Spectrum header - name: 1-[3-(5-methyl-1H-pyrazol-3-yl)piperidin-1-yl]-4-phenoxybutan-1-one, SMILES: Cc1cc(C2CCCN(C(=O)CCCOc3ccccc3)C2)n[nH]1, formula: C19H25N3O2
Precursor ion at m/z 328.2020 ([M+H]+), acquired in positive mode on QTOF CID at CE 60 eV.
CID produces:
70.0655 191 C4H8N+
95.0608 999 C5H7N2+
97.0765 395 C5H9N2+
107.0497 86 C7H7O+
121.0763 171 C7H9N2+
137.1078 277 C8H13N2+
149.1079 322 C9H13N2+
166.1342 121 C9H16N3+
Collision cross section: 169.2
